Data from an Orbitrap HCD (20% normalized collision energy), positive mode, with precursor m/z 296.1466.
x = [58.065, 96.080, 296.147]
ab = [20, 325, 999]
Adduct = [M+H]+
Candidate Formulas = C11H17N7O3 (+0.1 ppm), C19H21NS (-0.5 ppm), C13H20F3NO3 (-0.7 ppm), C11H25N3O2S2 (+1.7 ppm), C8H18FN7O4 (-3.7 ppm); 10 CHNOPSFCl formulas within 5 ppm
Formula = C19H21NS
Precursor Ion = C19H22NS+
Class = Cycloheptathiophenes
Name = Pizotifen
Smiles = C1(=C2c3ccccc3CCc3sccc32)CCN(C)CC1
